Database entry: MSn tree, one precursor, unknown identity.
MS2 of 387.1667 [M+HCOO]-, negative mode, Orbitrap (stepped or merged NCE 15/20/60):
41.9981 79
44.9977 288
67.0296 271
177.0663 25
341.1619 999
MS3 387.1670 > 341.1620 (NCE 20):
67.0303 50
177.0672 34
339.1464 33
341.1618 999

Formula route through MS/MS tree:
C19H23N4O5- -(CH2O2)-> C18H21N4O3-
{"formula": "C18H22N4O3", "smiles": "O=C(NC1CC(Cn2cccn2)CC1O)c1cnc2c(c1)CCCO2", "name": "rac-N-[(1R,2R)-2-hydroxy-4-[(1H-pyrazol-1-yl)methyl]cyclopentyl]-2H,3H,4H-pyrano[2,3-b]pyridine-6-carboxamide"}
